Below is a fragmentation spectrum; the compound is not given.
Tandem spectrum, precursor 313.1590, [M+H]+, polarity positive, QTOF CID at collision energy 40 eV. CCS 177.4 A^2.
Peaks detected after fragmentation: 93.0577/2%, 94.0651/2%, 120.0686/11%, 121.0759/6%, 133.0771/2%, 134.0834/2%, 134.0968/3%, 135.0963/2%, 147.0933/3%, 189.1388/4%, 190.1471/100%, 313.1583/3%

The [M+H]+ assignment implies a neutral mass of 313.1590 - 1.0073 = 312.1517 Da.
formula_candidates=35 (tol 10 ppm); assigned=C15H24N2O3S; error=+3.1 ppm; rdbe=5
With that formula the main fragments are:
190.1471 C12H18N2+, loss of C3H7O3S
189.1388 C12H17N2+, loss of C3H8O3S
121.0759 C7H9N2+, loss of C8H16O3S
120.0686 C7H8N2+, loss of C8H17O3S
Fragmentation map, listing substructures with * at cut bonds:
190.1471 *Nc1cccc(N2CCC(C)CC2)c1
189.1388 *Nc1cccc(N2CCC(C)CC2)c1
On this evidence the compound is 2-methoxy-N-[3-(4-methylpiperidin-1-yl)phenyl]ethane-1-sulfonamide (C15H24N2O3S), SMILES S(=O)(=O)(CCOC)Nc1cccc(N2CCC(C)CC2)c1.
